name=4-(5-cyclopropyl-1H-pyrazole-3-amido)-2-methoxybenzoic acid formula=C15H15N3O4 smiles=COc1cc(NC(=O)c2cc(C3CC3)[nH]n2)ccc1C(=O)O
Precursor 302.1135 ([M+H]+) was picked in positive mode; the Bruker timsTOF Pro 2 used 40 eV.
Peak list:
**intense (> 30 %)** 135.0557 [C7H7N2O+], 150.0556 [C8H8NO2+], 151.0396 [C8H7O3+]
**moderate (5–30 %)** 77.0386 [C6H5+], 284.1022 [C15H14N3O3+], 176.0340 [C9H6NO3+]
**faint (≤ 5 %)** 134.0721 [C7H8N3+], 107.0373 [C6H5NO+]
CCS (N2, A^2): 173.8
